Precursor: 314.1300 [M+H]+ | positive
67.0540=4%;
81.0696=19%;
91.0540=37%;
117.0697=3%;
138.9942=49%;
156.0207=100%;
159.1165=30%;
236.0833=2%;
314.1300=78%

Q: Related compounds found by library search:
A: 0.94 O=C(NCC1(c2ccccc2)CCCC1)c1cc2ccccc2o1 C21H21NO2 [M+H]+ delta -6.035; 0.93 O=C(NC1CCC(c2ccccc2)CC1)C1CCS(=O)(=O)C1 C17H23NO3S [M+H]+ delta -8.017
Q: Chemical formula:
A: C19H20ClNO
Q: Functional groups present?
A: amide, benzene ring, aryl chloride
Q: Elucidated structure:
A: O=C(NCC1(c2ccccc2)CCCC1)c1ccc(Cl)cc1
Q: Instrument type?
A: Orbitrap ID-X
Q: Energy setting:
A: 20% (normalized)
